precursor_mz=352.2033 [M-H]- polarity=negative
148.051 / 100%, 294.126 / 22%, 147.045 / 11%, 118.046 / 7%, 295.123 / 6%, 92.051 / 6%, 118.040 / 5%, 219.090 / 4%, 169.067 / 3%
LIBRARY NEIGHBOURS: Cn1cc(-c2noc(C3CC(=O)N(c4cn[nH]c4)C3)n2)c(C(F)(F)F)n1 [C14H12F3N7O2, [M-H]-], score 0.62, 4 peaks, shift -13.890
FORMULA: C21H27N3O2
PRECURSOR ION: C21H26N3O2-
SMILES: CC(C)Cn1ncc(NC(=O)c2cccc(C3CCOC3)c2)c1C1CC1
INSTRUMENT: Bruker timsTOF Pro 2
COLLISION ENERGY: 60 eV
CCS: 199.1
